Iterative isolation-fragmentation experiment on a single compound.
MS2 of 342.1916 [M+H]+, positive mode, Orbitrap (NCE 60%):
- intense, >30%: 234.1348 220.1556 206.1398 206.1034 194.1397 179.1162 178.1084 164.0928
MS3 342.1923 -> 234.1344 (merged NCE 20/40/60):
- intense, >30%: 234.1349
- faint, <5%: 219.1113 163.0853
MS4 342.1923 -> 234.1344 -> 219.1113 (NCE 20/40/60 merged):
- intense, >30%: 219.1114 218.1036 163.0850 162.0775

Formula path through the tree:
C18H24N5O2+ -(C7H8O)-> C11H16N5O+ -(CH3)-> C10H13N5O+
1. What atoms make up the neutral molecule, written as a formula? C18H23N5O2
2. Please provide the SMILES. CN(C)c1nc(N2CCCC2)ncc1NC(=O)COc1ccccc1
